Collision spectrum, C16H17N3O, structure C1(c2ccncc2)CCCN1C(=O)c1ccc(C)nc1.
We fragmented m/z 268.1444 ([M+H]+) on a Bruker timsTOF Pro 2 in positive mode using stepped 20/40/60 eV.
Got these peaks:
strong (>30%): 92.0498 [C6H6N+] 120.0450 [C7H6NO+] 268.1450 [C16H18N3O+]
medium (5-30%): 80.0497 [C5H6N+] 94.0653 [C6H8N+] 122.0608 [C7H8NO+]
weak (<5%): 65.0389 106.0653 [C7H8N+] 147.0925 [C9H11N2+] 148.1000 [C9H12N2+] 161.0717 [C9H9N2O+] 240.1131 [C14H14N3O+]
